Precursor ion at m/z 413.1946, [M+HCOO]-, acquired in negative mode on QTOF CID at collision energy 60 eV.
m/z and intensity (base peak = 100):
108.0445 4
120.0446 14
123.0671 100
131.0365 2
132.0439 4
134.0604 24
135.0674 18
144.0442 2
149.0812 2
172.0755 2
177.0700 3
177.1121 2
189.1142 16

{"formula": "C19H24N6O2", "smiles": "CNC(=O)c1cccc(C(=O)NCC2CCCN2c2cc(NC)ncn2)c1"}
